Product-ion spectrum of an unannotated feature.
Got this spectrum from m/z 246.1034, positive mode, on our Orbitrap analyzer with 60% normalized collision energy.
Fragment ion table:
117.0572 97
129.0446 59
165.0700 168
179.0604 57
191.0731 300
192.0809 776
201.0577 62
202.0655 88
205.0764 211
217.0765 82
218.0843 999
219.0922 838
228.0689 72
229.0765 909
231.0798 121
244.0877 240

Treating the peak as [M+H]+ leaves a neutral of 246.1034 - 1.0073 = 245.0961 Da.
5 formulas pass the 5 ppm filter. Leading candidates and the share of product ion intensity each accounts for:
C13H12FN3O -1.3 ppm, 13%
C16H11N3 +3.4 ppm, 100%
C8H12F5N3 +4.0 ppm, 94%
C15H16ClN -4.1 ppm, 2%
C16H11N3 accounts for the largest share of fragment intensity and is selected (+3.4 ppm, RDBE 13).
Candidate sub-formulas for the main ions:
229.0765 C16H9N2+, loss of ammonia (H3N)
228.0689 C16H8N2+, loss of H4N
219.0922 C15H11N2+, loss of hydrogen cyanide (CHN)
218.0843 C15H10N2+, loss of CH2N
217.0765 C15H9N2+, loss of CH3N
202.0655 C15H8N+, loss of CH4N2
201.0577 C15H7N+, loss of CH5N2
129.0446 C8H5N2+, loss of C8H7N
117.0572 C8H7N+, loss of C8H5N2
Assign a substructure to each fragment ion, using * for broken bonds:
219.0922 *C(=Cc1cccnc1)c1c[nH]c2ccccc12
218.0843 *C(=Cc1cccnc1)c1c[nH]c2ccccc12
217.0765 *C(=Cc1cccnc1)c1c[nH]c2ccccc12
129.0446 *C(C#N)=Cc1cccnc1
Which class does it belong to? Indoles and derivatives / Indoles
Compound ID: Paprotrain; molecular formula C16H11N3; SMILES N#CC(=Cc1cccnc1)c1c[nH]c2ccccc12
